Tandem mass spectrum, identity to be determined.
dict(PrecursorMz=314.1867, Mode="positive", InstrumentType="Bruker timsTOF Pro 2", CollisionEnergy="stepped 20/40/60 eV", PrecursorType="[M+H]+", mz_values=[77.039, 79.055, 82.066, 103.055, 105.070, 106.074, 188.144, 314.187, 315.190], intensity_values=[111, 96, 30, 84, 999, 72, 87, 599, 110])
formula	C18H23N3O2
groups	amide, tertiary amine, benzene ring, piperidine
smiles	Cc1ccccc1CN1CCC(NC(=O)c2ncoc2C)CC1
